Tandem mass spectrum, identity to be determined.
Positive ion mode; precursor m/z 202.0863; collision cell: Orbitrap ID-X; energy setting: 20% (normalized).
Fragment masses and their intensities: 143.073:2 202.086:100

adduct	[M+H]+
neutral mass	201.0790
precursor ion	C12H12NO2+
formula	C12H11NO2
rdbe	8
groups	carboxylic acid; benzene ring; pyridine
smiles	O=C(O)CCc1cncc2ccccc12
